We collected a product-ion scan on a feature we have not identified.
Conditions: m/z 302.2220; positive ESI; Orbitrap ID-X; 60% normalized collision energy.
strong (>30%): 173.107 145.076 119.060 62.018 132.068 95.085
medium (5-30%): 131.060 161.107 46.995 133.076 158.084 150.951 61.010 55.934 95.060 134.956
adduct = [M+H]+
neutral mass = 301.2154
precursor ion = C18H28N3O+
fragments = 173.107 C11H13N2+; 145.076 C9H9N2+; 132.068 C8H8N2+; 119.060 C7H7N2+; 95.085 C7H11+
formula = C18H27N3O
rdbe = 7
groups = alcohol, secondary amine, benzene ring, imidazole
smiles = CCCn1c(CNCC2(O)CCCCC2)nc2ccccc21
